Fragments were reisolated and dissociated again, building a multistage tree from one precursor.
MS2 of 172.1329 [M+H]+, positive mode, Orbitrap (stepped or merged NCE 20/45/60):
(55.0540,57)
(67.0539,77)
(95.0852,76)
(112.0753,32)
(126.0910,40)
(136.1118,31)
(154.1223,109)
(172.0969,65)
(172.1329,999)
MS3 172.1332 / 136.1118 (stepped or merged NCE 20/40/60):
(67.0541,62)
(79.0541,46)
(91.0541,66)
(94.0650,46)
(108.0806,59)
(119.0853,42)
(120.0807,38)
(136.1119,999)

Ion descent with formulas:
C9H18NO2+, minus H4O2 gives C9H14N+
formula: C9H17NO2
smiles: CC1CNCCC1CCC(=O)O
